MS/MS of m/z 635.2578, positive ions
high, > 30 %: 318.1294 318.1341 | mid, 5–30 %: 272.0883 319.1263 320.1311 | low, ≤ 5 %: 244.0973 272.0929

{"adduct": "[2M+H]+", "formula": "C15H18F3NO3", "smiles": "CCOC(=O)CN(C(=O)c1ccc(C(F)(F)F)cc1)C(C)C", "instrument": "Bruker timsTOF Pro 2", "collision_energy": "20 eV", "ccs": "240.2"}
